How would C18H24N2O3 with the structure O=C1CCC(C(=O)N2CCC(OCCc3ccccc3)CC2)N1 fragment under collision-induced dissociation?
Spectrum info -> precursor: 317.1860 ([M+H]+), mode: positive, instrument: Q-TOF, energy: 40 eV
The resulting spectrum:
77.039	3
79.054	3
84.045	100
84.081	87
96.045	19
103.055	4
105.071	46
125.071	5
138.092	5
Collision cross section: 170.5
